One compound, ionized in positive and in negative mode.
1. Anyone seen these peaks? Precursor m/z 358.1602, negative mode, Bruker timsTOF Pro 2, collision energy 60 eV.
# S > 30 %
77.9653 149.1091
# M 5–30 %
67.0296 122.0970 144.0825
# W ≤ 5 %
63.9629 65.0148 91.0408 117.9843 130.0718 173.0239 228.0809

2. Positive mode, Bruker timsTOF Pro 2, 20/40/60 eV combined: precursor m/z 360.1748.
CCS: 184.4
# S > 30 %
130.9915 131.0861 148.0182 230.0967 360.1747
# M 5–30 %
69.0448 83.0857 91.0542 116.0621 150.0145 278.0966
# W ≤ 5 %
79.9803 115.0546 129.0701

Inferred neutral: 359.1675 from 358.1602 as [M-H]-; 359.1675 from 360.1748 as [M+H]+
{"formula": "C19H25N3O2S", "fragments": "from the [M+H]+ precursor, 131.0861 C10H11+, 130.9915 C3H3N2O2S+, 91.0542 C7H7+, 83.0857 C6H11+, 69.0448 C3H5N2+", "name": "1-cyclohexyl-N-(5-methyl-2,3-dihydro-1H-inden-1-yl)-1H-pyrazole-4-sulfonamide", "smiles": "Cc1ccc2c(c1)CCC2NS(=O)(=O)c1cnn(C2CCCCC2)c1"}
